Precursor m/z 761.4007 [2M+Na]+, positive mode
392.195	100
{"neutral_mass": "369.2052", "formula": "C21H27N3O3", "instrument": "Bruker timsTOF Pro 2", "collision_energy": "20/40/60 eV combined", "ccs": "261.4"}
